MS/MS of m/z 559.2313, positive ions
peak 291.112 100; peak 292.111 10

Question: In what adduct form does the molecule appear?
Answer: [2M+Na]+
Question: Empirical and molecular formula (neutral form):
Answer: C16H16N2O2
Question: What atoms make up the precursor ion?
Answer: C32H32N4NaO4+
Question: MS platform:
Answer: Bruker timsTOF Pro 2
Question: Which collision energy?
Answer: stepped 20/40/60 eV
Question: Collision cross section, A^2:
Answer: 236.4
